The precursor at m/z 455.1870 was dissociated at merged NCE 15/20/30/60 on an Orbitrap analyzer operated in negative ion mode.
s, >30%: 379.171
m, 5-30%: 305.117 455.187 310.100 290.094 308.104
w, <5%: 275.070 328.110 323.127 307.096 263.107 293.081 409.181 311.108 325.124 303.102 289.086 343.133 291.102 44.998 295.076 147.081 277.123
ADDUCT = [M+HCOO]-
FORMULA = C22H28F2O5
SMILES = C12CC(C)C(O)(C(=O)CO)C1(C)CC(O)C1(F)C2CC(F)C2=CC(=O)C=CC21C
